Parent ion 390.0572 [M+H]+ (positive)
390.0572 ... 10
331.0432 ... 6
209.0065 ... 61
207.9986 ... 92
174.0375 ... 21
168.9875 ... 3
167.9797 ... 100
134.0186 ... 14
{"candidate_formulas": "C12H18F2NO7PS (-2.7 ppm), C19H16ClNO4S (+2.7 ppm), C17H18ClF2NOS2 (+3.3 ppm); 98 CHNOPSFCl formulas within 5 ppm", "formula": "C19H16ClNO4S", "rdbe": "12", "groups": "carboxylic acid, benzene ring, thiazole, aryl chloride", "smiles": "c1ccc(Cl)c(-c2csc(COc3ccc(OCC(=O)O)c(C)c3)n2)c1", "instrument": "Orbitrap ID-X", "collision_energy": "merged NCE 20/30/60"}
